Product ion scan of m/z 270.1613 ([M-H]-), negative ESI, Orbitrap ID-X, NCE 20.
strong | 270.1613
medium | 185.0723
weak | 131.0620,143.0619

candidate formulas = C16H21N3O (+0.4 ppm), C8H23ClFN7 (-0.6 ppm), C13H22FN3O2 (-3.8 ppm)
formula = C16H21N3O
fragments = 185.0723 C11H9N2O-
smiles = c12ccccc1nc(CCCC(=O)NC1CCCC1)[nH]2
